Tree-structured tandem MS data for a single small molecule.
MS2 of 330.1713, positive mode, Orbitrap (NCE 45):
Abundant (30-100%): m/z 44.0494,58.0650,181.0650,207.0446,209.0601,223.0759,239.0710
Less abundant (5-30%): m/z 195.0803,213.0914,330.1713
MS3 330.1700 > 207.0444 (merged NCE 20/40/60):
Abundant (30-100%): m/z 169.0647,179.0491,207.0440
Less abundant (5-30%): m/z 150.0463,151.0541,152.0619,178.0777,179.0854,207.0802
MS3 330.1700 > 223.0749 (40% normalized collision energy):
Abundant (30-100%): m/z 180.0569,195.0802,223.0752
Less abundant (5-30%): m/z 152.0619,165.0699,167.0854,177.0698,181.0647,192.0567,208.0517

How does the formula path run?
C19H24NO4+ -(C5H17NO2)-> C14H7O2+
C19H24NO4+ -(C4H13NO2)-> C15H11O2+
Adduct	[M+H]+
Formula	C19H23NO4
Smiles	COC1=CC2C3Cc4ccc(OC)c(O)c4C2(CCN3C)CC1=O
Name	Sinomenine
